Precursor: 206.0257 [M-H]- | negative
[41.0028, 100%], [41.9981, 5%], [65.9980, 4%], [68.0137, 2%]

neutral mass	207.0332
formula	C10H6FNO3
smiles	C(=O)(O)c1cc(-c2ccccc2F)no1
instrument	Orbitrap ID-X
collision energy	60% (normalized)
